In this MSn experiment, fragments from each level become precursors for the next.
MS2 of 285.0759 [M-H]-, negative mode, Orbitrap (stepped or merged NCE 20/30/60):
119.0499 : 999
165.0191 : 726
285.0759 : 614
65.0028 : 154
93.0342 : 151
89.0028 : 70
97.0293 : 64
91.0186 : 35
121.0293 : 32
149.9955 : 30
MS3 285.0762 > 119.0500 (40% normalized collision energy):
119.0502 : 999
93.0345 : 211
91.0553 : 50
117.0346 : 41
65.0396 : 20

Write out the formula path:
C16H13O5- -(C8H6O4)-> C8H7O-
Formula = C16H14O5
Class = Phenylpropanoids and polyketides > Flavonoids > O-methylated flavonoids
Np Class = Shikimates and Phenylpropanoids > Flavonoids
Name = Sakuranetin
Smiles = COc1cc(O)c2c(c1)OC(c1ccc(O)cc1)CC2=O
Reported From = Piper crassinervium, Populus tremuloides, among others
